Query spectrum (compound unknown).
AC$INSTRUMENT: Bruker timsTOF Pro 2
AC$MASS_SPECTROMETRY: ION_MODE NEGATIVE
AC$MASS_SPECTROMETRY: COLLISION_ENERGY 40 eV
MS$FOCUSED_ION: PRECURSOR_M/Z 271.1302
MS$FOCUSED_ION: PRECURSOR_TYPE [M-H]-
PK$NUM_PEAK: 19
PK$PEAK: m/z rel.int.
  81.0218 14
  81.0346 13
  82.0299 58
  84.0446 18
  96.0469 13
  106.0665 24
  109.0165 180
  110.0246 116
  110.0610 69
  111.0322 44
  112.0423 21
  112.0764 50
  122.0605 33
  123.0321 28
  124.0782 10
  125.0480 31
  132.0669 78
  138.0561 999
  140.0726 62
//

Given [M-H]-, one obtains M = 271.1302 + 1.0073 = 272.1375 Da.
Of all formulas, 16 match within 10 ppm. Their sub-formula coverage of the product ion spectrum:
C12H20N2O5 +0.9 ppm, 100%
C13H24N2S2 -2.3 ppm, 76%
C13H16N6O -4.0 ppm, 95%
C7H21ClN6O3 +4.1 ppm, 64%
C10H17FN6O2 -8.2 ppm, 100%
Fragment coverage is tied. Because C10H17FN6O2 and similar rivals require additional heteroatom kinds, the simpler C12H20N2O5 is chosen (+0.9 ppm; RDBE 4).
Fragment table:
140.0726 C7H10NO2-, loss of C5H9NO3
138.0561 C7H8NO2-, loss of C5H11NO3
132.0669 C5H10NO3-, loss of C7H9NO2
112.0764 C6H10NO-, loss of C6H9NO4
111.0322 C5H5NO2-, loss of C7H14NO3
110.0610 C6H8NO-, loss of C6H11NO4
110.0246 C5H4NO2-, loss of C7H15NO3
109.0165 C5H3NO2-, loss of C7H16NO3
82.0299 C4H4NO-, loss of C8H15NO4
Putative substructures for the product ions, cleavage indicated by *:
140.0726 *C(=O)C1CC(=O)N(CC)C1
138.0561 *C(=O)C1CC(=O)N(CC)C1
132.0669 *N(CCOC)CC(=O)O
112.0764 *C1CC(=O)N(CC)C1
Final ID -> CCN1CC(C(=O)N(CCOC)CC(=O)O)CC1=O | C12H20N2O5
Mirror-image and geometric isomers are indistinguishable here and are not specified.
